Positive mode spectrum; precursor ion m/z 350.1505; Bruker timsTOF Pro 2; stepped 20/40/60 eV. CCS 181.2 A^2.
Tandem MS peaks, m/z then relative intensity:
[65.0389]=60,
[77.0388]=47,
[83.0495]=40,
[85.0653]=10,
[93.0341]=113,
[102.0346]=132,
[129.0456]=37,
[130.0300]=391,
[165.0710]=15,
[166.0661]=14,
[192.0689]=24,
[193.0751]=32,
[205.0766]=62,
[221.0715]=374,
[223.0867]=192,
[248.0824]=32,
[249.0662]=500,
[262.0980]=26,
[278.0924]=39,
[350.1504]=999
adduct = [M+H]+
formula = C20H19N3O3
smiles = O=C(NCC1CCOC1)c1nn(-c2ccccc2)c(=O)c2ccccc12
